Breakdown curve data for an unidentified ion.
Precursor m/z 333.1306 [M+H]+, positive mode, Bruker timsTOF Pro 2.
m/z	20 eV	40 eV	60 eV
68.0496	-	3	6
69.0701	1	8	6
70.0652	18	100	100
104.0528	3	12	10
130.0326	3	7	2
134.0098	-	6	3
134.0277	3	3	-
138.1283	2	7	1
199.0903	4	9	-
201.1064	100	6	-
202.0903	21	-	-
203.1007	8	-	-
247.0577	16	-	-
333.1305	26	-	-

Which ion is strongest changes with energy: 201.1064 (C9H17N2OS+) at the low end, 70.0652 (C4H8N+) at the high end.
{"fragments": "247.0577 C9H15N2O2S2+; 202.0903 C9H16NO2S+; 201.1064 C9H17N2OS+; 104.0528 C4H10NS+; 70.0652 C4H8N+", "formula": "C14H24N2O3S2", "smiles": "O=C(C1CCCN1S(=O)(=O)C1CCCC1)N1CCSCC1"}
